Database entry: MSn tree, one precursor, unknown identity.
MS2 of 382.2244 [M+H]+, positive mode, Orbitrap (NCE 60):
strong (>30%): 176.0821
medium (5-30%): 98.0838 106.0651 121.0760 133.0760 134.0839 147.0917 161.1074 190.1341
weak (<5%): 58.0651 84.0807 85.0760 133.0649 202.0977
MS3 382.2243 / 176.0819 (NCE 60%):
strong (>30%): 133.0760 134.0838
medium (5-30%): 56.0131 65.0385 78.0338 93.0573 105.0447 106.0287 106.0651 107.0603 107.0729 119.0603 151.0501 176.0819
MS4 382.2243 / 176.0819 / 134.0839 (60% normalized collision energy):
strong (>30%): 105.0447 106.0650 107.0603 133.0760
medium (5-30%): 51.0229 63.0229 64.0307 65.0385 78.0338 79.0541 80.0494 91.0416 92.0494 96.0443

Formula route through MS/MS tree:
C21H28N5O2+, minus C12H18N2O gives C9H10N3O+, minus CNO gives C8H10N2+
- Best-fit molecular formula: C21H27N5O2
- Molecular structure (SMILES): CN1CCN(c2ccc(CNC(=O)NC3c4ccccc4CC3O)cn2)CC1
- Structure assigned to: 3-(2-hydroxy-2,3-dihydro-1H-inden-1-yl)-1-{[6-(4-methylpiperazin-1-yl)pyridin-3-yl]methyl}urea
